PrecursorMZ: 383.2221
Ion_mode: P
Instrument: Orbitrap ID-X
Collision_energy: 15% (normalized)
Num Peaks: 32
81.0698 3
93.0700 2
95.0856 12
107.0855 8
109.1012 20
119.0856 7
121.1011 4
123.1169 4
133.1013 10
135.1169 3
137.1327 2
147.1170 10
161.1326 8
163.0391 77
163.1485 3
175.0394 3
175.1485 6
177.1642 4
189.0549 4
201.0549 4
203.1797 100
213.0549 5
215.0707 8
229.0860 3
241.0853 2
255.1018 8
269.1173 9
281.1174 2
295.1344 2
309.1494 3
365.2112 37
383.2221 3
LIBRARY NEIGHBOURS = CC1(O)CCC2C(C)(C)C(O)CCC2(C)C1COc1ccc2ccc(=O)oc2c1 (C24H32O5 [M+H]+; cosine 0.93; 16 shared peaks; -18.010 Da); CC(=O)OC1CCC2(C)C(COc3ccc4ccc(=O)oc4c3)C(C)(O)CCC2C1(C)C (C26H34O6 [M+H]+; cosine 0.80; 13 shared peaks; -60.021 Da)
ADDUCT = [M+H]+
NEUTRAL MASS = 382.2144
FORMULA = C24H30O4
PRECURSOR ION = C24H31O4+
NP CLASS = Shikimates and Phenylpropanoids / Coumarins
SMILES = c1(=O)ccc2ccc(OCC3C(=C)CCC4C(C)(C)C(O)CCC34C)cc2o1
NAME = Gummosin
MAIN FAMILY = Apiaceae
